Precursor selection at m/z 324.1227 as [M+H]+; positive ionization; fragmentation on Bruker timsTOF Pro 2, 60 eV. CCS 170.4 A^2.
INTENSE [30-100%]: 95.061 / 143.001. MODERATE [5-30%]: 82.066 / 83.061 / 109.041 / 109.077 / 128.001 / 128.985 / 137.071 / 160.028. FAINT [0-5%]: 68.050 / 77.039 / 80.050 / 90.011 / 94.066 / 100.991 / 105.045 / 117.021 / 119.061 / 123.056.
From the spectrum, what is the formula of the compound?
C14H18ClN5O2
Elucidated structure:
COc1ncc(Cl)c(NC2CCCOC2c2cnn(C)c2)n1
